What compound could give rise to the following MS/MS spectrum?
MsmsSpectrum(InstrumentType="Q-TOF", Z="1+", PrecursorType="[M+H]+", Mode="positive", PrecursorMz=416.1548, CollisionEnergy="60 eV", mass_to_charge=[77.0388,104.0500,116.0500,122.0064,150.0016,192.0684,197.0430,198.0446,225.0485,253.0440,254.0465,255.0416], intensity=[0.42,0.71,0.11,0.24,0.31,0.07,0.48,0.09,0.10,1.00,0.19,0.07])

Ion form [M+H]+; neutral M computed as 416.1548 - 1.0073 = 415.1475.
For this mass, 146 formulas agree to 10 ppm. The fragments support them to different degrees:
C13H22N9O5P -1.5 ppm, 95%
C17H20F3N5O4 +1.9 ppm, 93%
C21H26N3O2PS -2.0 ppm, 98%
C23H21N5OS +2.0 ppm, 100%
C22H26ClN3OS -2.4 ppm, 98%
The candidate C23H21N5OS wins on explained fragment intensity; error +2.0 ppm, RDBE 16.
Candidate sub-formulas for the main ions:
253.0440 C14H9N2OS+, loss of C9H13N3
225.0485 C13H9N2S+, loss of C10H13N3O
116.0500 C8H6N+, loss of C15H16N4OS
104.0500 C7H6N+, loss of C16H16N4OS
77.0388 C6H5+, loss of C17H17N5OS; phenyl
Observed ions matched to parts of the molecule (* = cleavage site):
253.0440 *C(=O)c1cn(-c2ccccc2)nc1-c1cccs1
225.0485 *c1cn(-c2ccccc2)nc1-c1cccs1
77.0388 *c1ccccc1
This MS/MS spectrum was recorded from O=C(c1cn(-c2ccccc2)nc1-c1cccs1)N1CCN(c2ccccn2)CC1, which has the formula C23H21N5OS.
